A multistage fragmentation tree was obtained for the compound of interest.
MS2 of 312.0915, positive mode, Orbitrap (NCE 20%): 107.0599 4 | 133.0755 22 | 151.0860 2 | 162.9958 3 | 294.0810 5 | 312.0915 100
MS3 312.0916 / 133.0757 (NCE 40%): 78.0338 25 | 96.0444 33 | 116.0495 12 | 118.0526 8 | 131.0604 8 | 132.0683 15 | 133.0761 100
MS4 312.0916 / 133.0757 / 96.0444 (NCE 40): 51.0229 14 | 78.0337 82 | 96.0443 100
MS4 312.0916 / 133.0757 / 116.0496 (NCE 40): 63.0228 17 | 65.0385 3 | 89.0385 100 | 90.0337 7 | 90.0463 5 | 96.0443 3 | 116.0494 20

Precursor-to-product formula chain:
C15H14N5OS+, minus C7H5N3OS gives C8H9N2+, minus H3N gives C8H6N+
Adduct	[M+H]+
Formula	C15H13N5OS
Smiles	O=C(NC1CN(c2ccccn2)C1)c1ccc2nsnc2c1
